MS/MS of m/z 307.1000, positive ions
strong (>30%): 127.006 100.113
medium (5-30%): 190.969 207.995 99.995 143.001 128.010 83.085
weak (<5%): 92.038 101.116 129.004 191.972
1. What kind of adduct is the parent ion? [M+H]+
2. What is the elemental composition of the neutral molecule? C11H19ClN4O2S
3. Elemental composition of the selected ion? C11H20ClN4O2S+
4. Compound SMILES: CC(C)C(C)(CN)NS(=O)(=O)c1cc(Cl)cnc1N
5. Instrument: Bruker timsTOF Pro 2
6. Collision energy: 40 eV
7. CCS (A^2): 170.1
